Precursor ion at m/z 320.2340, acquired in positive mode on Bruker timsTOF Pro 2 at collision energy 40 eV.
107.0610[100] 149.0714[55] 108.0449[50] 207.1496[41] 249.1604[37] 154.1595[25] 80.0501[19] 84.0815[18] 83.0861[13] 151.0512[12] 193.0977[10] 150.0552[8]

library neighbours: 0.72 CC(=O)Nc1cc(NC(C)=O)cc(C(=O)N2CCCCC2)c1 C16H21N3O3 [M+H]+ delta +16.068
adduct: [M+H]+
neutral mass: 319.2260
formula: C18H29N3O2
fragments: 249.1604 C14H21N2O2+, 207.1496 C12H19N2O+, 154.1595 C10H20N+, 149.0714 C8H9N2O+, 108.0449 C6H6NO+, 107.0610 C6H7N2+, 84.0815 C5H10N+, 80.0501 C5H6N+
groups: amide, tertiary amine, pyrrolidine
smiles: Cc1onc(C2CC2)c1C(=O)NC(CC(C)C)CN1CCCC1
